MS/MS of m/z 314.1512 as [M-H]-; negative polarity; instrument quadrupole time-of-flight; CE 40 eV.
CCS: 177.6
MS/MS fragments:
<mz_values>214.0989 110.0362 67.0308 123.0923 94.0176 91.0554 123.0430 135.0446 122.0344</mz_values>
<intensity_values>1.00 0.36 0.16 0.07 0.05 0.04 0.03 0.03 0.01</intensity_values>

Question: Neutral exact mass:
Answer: 315.1583
Question: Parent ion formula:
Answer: C17H20N3O3-
Question: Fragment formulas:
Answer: 214.0989 C12H12N3O-; 123.0923 C7H11N2-; 110.0362 C4H4N3O-; 94.0176 C4H2N2O-; 91.0554 C7H7-; 67.0308 C3H3N2-
Question: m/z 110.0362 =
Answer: C4H4N3O-
Question: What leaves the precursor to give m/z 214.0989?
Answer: C5H8O2
Question: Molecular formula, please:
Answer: C17H21N3O3
Question: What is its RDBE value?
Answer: 9
Question: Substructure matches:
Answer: carboxylic acid; amide; benzene ring; pyrazole
Question: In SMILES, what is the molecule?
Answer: CC(C)(C)n1cc(C(=O)NCCc2ccc(C(=O)O)cc2)cn1
